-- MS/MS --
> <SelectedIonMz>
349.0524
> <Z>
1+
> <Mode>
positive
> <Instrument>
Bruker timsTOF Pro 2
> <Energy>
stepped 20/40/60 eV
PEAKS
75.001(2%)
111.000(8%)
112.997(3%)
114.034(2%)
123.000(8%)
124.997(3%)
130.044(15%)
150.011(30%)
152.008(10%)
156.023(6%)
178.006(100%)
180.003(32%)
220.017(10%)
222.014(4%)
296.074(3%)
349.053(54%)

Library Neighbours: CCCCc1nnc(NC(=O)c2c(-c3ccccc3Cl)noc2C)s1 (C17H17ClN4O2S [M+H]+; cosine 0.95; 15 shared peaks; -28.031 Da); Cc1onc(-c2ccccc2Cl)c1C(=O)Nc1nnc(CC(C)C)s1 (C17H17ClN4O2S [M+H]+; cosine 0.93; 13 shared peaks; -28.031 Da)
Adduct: [M+H]+
Candidate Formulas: C15H13ClN4O2S (+1.0 ppm), C11H11F3N6S2 (+3.6 ppm), C22H14Cl2 (-6.1 ppm); 133 CHNOPSFCl formulas within 10 ppm
Formula: C15H13ClN4O2S
Rdbe: 11
Smiles: CCc1nnc(NC(=O)c2c(-c3ccccc3Cl)noc2C)s1
